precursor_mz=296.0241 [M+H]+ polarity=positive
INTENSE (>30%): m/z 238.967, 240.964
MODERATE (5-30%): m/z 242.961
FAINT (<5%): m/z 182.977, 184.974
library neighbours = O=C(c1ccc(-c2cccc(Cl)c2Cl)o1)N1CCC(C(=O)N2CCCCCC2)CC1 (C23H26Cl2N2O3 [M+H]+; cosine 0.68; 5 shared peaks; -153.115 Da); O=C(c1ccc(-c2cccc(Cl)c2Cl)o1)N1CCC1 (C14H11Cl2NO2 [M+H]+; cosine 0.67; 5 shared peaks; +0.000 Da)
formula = C14H11Cl2NO2
precursor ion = C14H12Cl2NO2+
fragments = 238.967 C11H5Cl2O2+
smiles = Clc1ccc(Cl)cc1-c1ccc(C(=O)NC2CC2)o1
instrument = Bruker timsTOF Pro 2
collision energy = 20 eV
ccs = 165.4
